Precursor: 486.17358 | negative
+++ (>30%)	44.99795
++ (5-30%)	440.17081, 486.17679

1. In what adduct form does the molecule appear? [M+HCOO]-
2. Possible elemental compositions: C20H31N3O4S2 (-0.5 ppm), C20H35Cl2FNO2P (-2.9 ppm), C21H27N7S2 (-3.5 ppm), C15H26F3N7O3S (-3.7 ppm); 84 CHNOPSFCl formulas within 5 ppm
3. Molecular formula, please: C20H31N3O4S2
4. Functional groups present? amide, sulfonamide, piperidine, thiophene
5. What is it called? 1-{[4-(DIMETHYLCARBAMOYL)THIOPHEN-2-YL]SULFONYL}-N-(4-METHYLCYCLOHEXYL)PIPERIDINE-4-CARBOXAMIDE
6. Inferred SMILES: CC1CCC(NC(=O)C2CCN(S(=O)(=O)c3cc(C(=O)N(C)C)cs3)CC2)CC1
7. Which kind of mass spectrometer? Orbitrap ID-X
8. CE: NCE 15%
